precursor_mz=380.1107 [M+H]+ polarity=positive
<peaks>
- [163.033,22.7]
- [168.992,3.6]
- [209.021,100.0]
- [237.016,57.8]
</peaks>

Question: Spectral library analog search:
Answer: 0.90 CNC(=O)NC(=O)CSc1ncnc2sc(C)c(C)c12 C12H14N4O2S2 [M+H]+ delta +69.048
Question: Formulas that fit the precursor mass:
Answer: C10H23Cl2N5O6 (+2.3 ppm), C17H21N3O3S2 (+2.6 ppm), C15H18N5O5P (-3.0 ppm), C11H18ClN7O6 (+7.2 ppm); 130 CHNOPSFCl formulas within 10 ppm
Question: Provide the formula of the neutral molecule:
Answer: C17H21N3O3S2
Question: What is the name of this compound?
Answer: (cyclopentylcarbamoyl)methyl 2-({5,6-dimethylthieno[2,3-d]pyrimidin-4-yl}sulfanyl)acetate
Question: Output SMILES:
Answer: Cc1sc2ncnc(SCC(=O)OCC(=O)NC3CCCC3)c2c1C
Question: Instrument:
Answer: Bruker timsTOF Pro 2
Question: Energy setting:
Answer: 40 eV
